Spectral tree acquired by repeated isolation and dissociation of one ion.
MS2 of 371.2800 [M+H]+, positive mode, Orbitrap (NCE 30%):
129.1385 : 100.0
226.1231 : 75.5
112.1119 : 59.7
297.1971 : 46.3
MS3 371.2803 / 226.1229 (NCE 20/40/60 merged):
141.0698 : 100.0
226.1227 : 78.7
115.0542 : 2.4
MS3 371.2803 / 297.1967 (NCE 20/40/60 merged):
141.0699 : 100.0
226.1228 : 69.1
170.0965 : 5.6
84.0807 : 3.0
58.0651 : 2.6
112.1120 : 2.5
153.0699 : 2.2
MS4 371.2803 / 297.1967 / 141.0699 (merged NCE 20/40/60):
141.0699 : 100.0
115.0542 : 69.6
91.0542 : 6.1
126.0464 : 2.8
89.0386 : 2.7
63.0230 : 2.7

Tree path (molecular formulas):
C22H35N4O+, minus C7H19N3 gives C15H16NO+
C22H35N4O+, minus C3H10N2 gives C19H25N2O+, minus C8H16N2O gives C11H9+
Give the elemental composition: C22H34N4O. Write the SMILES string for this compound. NCCCNCCCCNCCCNC(=O)Cc1cccc2ccccc12. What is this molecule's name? Naspm.
